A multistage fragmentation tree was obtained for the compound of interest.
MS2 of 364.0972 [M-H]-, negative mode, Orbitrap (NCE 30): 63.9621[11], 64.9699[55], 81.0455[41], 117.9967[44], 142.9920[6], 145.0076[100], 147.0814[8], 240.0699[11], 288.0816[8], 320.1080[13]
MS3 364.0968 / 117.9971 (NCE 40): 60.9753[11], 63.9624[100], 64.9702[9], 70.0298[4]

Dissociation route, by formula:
C16H18N3O5S-, minus C13H14N2O3 gives C3H4NO2S-
formula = C16H19N3O5S
smiles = COc1cccc(C2CCCN2S(=O)(=O)c2cnn(CC(=O)O)c2)c1
